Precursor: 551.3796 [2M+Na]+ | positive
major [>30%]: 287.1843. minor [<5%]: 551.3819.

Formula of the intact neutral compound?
C14H24N4O
Major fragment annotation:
287.1843 C14H24N4NaO+
RDBE:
5
Instrument:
Bruker timsTOF Pro 2
Energy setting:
20 eV
Collision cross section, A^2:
255.3
